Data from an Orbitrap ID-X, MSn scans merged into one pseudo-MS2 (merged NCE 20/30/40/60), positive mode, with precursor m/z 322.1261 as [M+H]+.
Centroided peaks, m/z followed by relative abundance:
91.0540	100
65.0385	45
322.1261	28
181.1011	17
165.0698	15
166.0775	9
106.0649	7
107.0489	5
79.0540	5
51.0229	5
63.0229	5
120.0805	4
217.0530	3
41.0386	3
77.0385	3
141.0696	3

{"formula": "C20H19NOS", "smiles": "O=C(Cc1cccs1)N(Cc1ccccc1)Cc1ccccc1"}
